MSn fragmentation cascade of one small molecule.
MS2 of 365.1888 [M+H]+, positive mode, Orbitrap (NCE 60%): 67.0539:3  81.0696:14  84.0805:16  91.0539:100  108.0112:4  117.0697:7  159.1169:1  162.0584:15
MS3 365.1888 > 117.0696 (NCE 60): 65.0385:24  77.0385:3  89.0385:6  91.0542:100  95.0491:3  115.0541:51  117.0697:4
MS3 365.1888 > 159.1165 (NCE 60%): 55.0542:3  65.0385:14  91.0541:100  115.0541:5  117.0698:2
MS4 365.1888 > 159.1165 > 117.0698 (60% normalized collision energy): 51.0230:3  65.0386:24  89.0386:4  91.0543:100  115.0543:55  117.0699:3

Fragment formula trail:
C19H29N2O3S+ -(C10H20N2O3S)-> C9H9+
C19H29N2O3S+ -(C7H14N2O3S)-> C12H15+ -(C3H6)-> C9H9+
Q: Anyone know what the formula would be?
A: C19H28N2O3S
Q: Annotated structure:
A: CS(=O)(=O)N1CCCC1CNC(=O)C1CCC(c2ccccc2)CC1
